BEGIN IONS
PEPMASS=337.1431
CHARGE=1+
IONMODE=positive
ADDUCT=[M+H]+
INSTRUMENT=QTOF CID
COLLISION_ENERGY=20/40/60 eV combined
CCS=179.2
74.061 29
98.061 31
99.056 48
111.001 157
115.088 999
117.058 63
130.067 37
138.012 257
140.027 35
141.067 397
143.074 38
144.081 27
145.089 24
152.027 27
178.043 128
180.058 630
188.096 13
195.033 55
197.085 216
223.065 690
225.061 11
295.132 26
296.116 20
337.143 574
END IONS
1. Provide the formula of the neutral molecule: C16H21ClN4O2
2. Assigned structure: CC(=O)NC1CN(C(=O)NC2CCN(c3ccc(Cl)cc3)C2)C1
